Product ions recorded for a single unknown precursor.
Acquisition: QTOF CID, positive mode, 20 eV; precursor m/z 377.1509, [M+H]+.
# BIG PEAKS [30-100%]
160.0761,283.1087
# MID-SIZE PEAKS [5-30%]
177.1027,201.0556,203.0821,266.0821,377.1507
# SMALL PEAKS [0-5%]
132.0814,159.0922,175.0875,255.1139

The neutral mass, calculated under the [M+H]+ assumption, is 377.1509 - 1.0073 = 376.1436 Da.
How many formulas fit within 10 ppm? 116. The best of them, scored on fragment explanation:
C17H23F3N2O2S +1.0 ppm, 99%
C12H21FN8O3S -1.4 ppm, 95%
C15H20N8O2S +1.7 ppm, 100%
C22H20N2O4 +3.5 ppm, 100%
Parsimony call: C22H20N2O4 (+3.5 ppm, RDBE 14) beats C15H20N8O2S, which covers the fragments equally but needs more heteroatom kinds.
Taking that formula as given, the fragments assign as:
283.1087 C16H15N2O3+, loss of C6H6O
266.0821 C16H12NO3+, loss of C6H9NO
203.0821 C11H11N2O2+, loss of C11H10O2
201.0556 C12H9O3+, loss of C10H12N2O
160.0761 C10H10NO+, loss of C12H11NO3
Explained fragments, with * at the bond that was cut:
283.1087 *Cc1ccoc1C(=O)NCCN1C(=O)Cc2ccccc21
203.0821 *C(=O)NCCN1C(=O)Cc2ccccc21
201.0556 *C(=O)c1occc1COc1ccccc1
160.0761 *CCN1C(=O)Cc2ccccc21
Note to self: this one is c1ccc(OCc2ccoc2C(=O)NCCN2C(=O)Cc3ccccc32)cc1, C22H20N2O4.
